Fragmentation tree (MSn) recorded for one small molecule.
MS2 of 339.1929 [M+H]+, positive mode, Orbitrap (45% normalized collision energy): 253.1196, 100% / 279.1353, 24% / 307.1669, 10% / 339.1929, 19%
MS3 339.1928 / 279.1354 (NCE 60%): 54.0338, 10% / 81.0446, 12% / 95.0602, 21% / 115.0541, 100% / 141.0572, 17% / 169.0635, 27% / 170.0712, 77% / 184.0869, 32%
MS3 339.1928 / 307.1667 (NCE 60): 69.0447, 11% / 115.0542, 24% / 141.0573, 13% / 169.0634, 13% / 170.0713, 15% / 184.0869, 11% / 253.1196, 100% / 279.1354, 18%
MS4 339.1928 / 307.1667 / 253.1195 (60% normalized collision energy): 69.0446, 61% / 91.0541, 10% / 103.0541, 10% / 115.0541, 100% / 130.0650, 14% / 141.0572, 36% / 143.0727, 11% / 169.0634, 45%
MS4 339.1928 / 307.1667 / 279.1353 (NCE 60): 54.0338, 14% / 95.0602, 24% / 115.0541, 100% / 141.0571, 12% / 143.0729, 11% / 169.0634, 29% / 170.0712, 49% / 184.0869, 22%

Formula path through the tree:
C18H23N6O+, minus C3H8O gives C15H15N6+
C18H23N6O+, minus CH4O gives C17H19N6+, minus C4H6 gives C13H13N6+
C18H23N6O+, minus CH4O gives C17H19N6+, minus C2H4 gives C15H15N6+
Question: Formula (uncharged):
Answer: C18H22N6O
Question: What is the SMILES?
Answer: COC1CCN(c2nnc(-c3cc(-c4ccccc4)n[nH]3)n2C)CC1
